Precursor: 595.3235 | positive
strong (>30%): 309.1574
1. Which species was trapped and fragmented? [2M+Na]+
2. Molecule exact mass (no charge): 286.1681
3. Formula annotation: C17H22N2O2
4. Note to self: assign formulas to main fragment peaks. 309.1574 C17H22N2NaO2+
5. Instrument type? Bruker timsTOF Pro 2
6. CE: 40 eV
7. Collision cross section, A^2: 231.8
